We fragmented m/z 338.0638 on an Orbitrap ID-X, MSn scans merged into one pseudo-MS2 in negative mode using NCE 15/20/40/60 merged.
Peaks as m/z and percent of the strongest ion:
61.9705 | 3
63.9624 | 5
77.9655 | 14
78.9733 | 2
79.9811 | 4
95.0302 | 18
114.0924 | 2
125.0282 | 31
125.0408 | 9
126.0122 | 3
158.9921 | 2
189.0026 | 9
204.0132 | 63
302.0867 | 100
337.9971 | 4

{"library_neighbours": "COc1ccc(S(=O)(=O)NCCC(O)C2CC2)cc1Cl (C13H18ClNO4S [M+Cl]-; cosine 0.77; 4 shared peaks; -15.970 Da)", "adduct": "[M+Cl]-", "formula": "C13H18FNO4S", "groups": "alcohol; methoxy; sulfonamide; benzene ring; aryl fluoride", "smiles": "COc1ccc(F)cc1S(=O)(=O)NCC1(O)CCCC1"}
